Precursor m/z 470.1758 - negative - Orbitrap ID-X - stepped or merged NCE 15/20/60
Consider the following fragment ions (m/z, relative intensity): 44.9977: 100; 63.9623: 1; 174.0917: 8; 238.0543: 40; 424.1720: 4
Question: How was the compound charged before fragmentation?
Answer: [M+HCOO]-
Question: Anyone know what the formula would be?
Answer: C23H27N3O3S
Question: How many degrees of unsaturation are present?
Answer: 12
Question: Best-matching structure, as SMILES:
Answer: CC(=O)N1CCCc2ccc(S(=O)(=O)N(Cc3ccc(C#N)cc3)CC(C)C)cc21
